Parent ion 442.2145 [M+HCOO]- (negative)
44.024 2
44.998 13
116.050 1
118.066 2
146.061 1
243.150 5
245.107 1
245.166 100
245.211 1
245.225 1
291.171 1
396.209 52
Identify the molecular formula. C23H28FN3O2. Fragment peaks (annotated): 396.209 C23H27FN3O2-; 245.166 C15H21N2O-; 243.150 C15H19N2O-. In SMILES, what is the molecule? C1CN(C(=O)Nc2ccc(C)c(F)c2)CCC1(C)C(=O)NCc1ccc(C)cc1. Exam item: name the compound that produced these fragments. N1-(3-FLUORO-4-METHYLPHENYL)-4-METHYL-N4-[(4-METHYLPHENYL)METHYL]PIPERIDINE-1,4-DICARBOXAMIDE. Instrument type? Orbitrap ID-X. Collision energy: NCE 15/20/60 merged.
